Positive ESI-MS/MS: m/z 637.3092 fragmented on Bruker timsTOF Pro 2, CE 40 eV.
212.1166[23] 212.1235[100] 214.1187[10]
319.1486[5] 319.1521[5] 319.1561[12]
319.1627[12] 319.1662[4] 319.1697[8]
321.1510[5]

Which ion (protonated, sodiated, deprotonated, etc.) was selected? [2M+H]+. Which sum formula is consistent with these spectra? C16H22N4OS. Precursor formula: C32H45N8O2S2+. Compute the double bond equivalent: 8.
